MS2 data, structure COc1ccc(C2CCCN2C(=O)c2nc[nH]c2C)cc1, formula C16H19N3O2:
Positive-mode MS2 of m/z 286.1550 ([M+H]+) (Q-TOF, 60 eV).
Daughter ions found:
strong (>30%): 109.0404
medium (5-30%): 146.0730 131.0497 129.0700 128.0624 121.0656 115.0550 103.0549 91.0551 81.0455 77.0394
weak (<5%): 145.0653 127.0546 117.0705 116.0624 68.0139
